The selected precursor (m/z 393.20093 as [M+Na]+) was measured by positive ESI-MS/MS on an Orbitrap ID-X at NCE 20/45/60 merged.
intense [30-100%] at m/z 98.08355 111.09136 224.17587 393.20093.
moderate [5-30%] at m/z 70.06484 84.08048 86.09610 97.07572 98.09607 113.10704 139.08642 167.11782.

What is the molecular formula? C19H26N6O2. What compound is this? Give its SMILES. c1(-c2noc(CN3CCN(CC(=O)N4CCCCC4)CC3)n2)ccccn1.
